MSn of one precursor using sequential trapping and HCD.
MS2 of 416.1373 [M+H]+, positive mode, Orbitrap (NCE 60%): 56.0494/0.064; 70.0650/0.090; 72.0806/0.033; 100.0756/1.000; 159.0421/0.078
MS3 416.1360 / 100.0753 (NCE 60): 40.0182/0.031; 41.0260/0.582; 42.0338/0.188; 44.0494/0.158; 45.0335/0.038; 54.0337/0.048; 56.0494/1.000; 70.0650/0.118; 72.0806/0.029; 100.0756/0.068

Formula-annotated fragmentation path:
C21H23ClN3O4+, minus C16H13ClN2O3 gives C5H10NO+
Q: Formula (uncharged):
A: C21H22ClN3O4
Q: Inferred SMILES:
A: CC(Oc1ccccc1Cl)C(=O)Nc1ccc2onc(CN3CCOCC3)c2c1
